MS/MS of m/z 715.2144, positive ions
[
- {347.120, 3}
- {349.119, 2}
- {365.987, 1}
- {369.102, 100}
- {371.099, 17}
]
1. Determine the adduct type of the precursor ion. [2M+Na]+
2. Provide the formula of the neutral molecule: C15H23ClN2O3S
3. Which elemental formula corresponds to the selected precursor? C30H46Cl2N4NaO6S2+
4. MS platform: Bruker timsTOF Pro 2
5. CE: 20 eV
6. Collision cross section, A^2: 254.0
